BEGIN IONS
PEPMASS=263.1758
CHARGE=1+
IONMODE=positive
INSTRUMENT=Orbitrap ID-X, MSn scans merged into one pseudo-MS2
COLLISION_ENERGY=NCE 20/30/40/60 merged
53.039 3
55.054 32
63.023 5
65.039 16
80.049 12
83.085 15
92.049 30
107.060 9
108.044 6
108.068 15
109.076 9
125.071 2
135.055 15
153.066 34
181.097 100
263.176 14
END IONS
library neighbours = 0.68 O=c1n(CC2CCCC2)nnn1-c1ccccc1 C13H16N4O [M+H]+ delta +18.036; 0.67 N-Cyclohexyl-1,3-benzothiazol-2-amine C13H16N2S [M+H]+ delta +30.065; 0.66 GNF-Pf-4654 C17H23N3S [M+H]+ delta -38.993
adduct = [M+H]+
neutral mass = 262.1681
formula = C15H22N2O2
fragments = 181.097 C9H13N2O2+, 153.066 C7H9N2O2+, 55.054 C4H7+
groups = ester, aniline nitrogen, benzene ring
name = Ferrostatin-1
smiles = CCOC(=O)c1ccc(NC2CCCCC2)c(N)c1
